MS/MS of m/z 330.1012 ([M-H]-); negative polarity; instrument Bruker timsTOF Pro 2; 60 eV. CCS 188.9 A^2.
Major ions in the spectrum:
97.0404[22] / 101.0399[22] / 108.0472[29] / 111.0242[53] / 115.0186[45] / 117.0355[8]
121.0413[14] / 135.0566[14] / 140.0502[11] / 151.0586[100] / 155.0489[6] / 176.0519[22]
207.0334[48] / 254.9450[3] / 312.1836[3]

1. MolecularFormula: C15H14FN5O3
2. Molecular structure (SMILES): Cc1c(CNC(=O)c2cn(CC(N)=O)nn2)oc2ccc(F)cc12
3. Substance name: 1-(carbamoylmethyl)-N-[(5-fluoro-3-methyl-1-benzofuran-2-yl)methyl]-1H-1,2,3-triazole-4-carboxamide
